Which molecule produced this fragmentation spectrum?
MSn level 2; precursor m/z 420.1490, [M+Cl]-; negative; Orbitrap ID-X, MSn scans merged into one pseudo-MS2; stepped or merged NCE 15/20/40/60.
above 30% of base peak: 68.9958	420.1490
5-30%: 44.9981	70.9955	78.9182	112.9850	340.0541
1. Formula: C21H24FN3O3
2. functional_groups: lactam, methoxy, urea, benzene ring, aryl fluoride
3. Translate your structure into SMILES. COc1ccc(CCNC(=O)NCC2CC(=O)N(c3ccc(F)cc3)C2)cc1
